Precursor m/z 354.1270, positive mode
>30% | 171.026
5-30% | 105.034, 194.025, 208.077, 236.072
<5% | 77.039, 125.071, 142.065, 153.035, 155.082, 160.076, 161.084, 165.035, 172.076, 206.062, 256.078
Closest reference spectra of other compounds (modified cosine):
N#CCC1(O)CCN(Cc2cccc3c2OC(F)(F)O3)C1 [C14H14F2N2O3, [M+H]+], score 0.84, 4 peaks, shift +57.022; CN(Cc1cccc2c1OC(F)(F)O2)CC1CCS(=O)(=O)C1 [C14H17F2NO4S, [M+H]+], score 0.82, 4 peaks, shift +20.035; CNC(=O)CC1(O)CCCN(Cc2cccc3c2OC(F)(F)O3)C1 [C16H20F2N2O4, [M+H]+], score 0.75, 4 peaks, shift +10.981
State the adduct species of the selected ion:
[M+H]+
Possible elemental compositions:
C16H17F2N3O4 (+2.9 ppm), C18H24ClNO2S (-5.4 ppm), C19H16FN3O3 (+6.1 ppm), C16H18ClF2N5 (-6.1 ppm); 82 CHNOPSFCl formulas within 10 ppm
Which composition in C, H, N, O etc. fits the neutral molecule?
C16H17F2N3O4
Product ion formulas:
236.072 C12H11FNO3+; 171.026 C8H5F2O2+; 165.035 C9H6FO2+; 153.035 C8H6FO2+; 105.034 C7H5O+; 77.039 C6H5+
Compute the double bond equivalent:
9
Elucidated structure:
C1(c2nnc(CC)o2)CN(Cc2cccc3c2OC(F)(F)O3)CCO1
Which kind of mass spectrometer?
Bruker timsTOF Pro 2
Energy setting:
40 eV
CCS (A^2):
181.6
